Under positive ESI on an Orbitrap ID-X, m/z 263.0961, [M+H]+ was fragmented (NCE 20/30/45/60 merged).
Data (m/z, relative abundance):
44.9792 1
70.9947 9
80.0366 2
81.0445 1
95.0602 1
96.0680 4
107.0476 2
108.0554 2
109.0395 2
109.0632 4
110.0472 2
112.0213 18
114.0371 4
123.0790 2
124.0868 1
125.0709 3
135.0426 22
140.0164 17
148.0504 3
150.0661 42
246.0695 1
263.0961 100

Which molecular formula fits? C12H14N4OS. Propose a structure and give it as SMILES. CNc1ccc(NC(=O)c2sc(C)nc2C)cn1.
